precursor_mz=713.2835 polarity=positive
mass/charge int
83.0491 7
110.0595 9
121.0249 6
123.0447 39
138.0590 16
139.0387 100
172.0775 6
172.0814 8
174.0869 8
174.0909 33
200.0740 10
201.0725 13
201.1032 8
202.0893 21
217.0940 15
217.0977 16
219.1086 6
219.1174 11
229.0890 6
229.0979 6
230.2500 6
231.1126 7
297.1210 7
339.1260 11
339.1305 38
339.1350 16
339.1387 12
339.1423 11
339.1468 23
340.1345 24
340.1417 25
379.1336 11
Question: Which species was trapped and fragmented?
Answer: [2M+H]+
Question: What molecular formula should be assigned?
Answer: C19H20N2O5
Question: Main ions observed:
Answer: 339.1350 C19H19N2O4+; 217.0977 C12H13N2O2+; 174.0909 C11H12NO+; 139.0387 C7H7O3+; 123.0447 C7H7O2+
Question: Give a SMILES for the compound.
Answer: Cc1oc(CNC(=O)Cc2ccc(N3CCCC3=O)cc2)cc1C(=O)O
Question: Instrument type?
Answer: Bruker timsTOF Pro 2
Question: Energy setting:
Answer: 60 eV
Question: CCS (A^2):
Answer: 253.0
